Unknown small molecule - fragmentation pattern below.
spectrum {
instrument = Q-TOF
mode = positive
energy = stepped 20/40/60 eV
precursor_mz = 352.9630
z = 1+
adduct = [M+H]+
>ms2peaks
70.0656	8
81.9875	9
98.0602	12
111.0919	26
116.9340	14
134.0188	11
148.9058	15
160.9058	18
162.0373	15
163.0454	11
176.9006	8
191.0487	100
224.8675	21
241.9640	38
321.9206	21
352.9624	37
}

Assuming [M+H]+, subtracting the adduct gives 352.9630 - 1.0073 = 351.9557 Da for the neutral.
Elemental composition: C10H13BrN2O3S2, +1.8 ppm, RDBE 5.
Annotated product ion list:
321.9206 C9H9BrNO3S2+, loss of methylamine (CH5N)
224.8675 C4H2BrO2S2+, loss of C6H12N2O
191.0487 C6H11N2O3S+, loss of C4H3BrS
160.9058 C4H2BrS+, loss of C6H12N2O3S
111.0919 C6H11N2+, loss of C4H3BrO3S2
98.0602 C5H8NO+, loss of C5H6BrNO2S2
81.9875 C4H2S+, loss of C6H12BrN2O3S
70.0656 C4H8N+, loss of C6H6BrNO3S2; pyrrolinium (proline/pyrrolidine immonium)
Matched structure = 1-[(5-bromothiophen-2-yl)sulfonyl]-N-methylpyrrolidine-3-carboxamide, C10H13BrN2O3S2, CNC(=O)C1CCN(S(=O)(=O)c2ccc(Br)s2)C1
